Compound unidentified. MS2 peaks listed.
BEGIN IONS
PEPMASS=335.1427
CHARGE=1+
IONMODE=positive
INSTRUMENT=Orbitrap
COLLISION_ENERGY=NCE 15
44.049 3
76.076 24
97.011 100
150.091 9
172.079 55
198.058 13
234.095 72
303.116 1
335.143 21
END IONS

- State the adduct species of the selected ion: [M+H]+
- Neutral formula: C17H22N2O3S
- Unsaturation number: 8
- Compound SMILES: CCOc1ccccc1NC(=O)N(CCOC)Cc1ccsc1
